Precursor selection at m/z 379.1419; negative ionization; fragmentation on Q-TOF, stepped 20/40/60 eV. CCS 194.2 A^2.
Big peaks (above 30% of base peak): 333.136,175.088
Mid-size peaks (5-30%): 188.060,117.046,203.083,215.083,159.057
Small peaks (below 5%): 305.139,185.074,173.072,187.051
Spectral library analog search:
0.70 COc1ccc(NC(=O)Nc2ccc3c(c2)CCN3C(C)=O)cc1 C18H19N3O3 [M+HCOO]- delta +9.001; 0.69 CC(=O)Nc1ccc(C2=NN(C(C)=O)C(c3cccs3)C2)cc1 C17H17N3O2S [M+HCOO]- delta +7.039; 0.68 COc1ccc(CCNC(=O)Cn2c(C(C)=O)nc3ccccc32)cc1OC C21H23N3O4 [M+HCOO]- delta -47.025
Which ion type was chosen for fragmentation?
[M+HCOO]-
Candidate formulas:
C8H21ClF2N8O2 (-2.1 ppm), C19H18N4O2 (+2.2 ppm), C11H23ClN8S (-5.4 ppm), C11H25ClF2N4OS (+9.4 ppm); 57 CHNOPSFCl formulas within 10 ppm
Deduce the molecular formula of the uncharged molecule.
C19H18N4O2
Parent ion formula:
C20H19N4O4-
Groups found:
amide; lactam; aniline nitrogen; nitrile; benzene ring
Structure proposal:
Cc1ccc(C(N)=O)cc1NC1CCN(c2ccc(C#N)cc2)C1=O
